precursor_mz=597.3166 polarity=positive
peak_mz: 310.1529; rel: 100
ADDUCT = [2M+Na]+
FORMULA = C16H21N3O2
FRAGMENTS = 310.1529 C16H21N3NaO2+
INSTRUMENT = Bruker timsTOF Pro 2
COLLISION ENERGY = 20/40/60 eV combined
CCS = 243.6
